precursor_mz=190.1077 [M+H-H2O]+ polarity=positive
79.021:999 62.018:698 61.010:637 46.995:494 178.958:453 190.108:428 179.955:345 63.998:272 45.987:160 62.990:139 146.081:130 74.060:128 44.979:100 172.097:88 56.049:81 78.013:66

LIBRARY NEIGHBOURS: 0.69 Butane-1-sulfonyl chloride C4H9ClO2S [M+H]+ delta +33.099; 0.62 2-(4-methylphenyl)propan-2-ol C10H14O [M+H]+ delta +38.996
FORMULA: C8H17NO5
FRAGMENTS: 172.097 C8H14NO3+; 146.081 C6H12NO3+; 74.060 C3H8NO+
CLASS: Piperidines
NP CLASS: Alkaloids > Ornithine alkaloids
SMILES: C1(CO)C(O)C(O)C(O)CN1CCO
NAME: Miglitol
REPORTED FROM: Hintonia latiflora
INSTRUMENT: Orbitrap ID-X
COLLISION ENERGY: stepped or merged NCE 20/30/60
